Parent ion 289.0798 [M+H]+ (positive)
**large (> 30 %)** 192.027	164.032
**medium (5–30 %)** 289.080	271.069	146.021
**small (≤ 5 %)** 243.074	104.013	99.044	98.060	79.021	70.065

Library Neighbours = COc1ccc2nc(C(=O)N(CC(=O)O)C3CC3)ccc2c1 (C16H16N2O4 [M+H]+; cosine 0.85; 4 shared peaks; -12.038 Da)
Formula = C12H11F3N2O3
Fragments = 271.069 C12H10F3N2O2+; 146.021 C6H3F3N+
Diagnostic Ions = 70.065 = pyrrolinium (proline/pyrrolidine immonium)
Rdbe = 7
Smiles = C(=O)(O)C1CCN(C(=O)c2ccc(C(F)(F)F)cn2)C1
Instrument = Orbitrap ID-X
Collision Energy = merged NCE 20/30/60
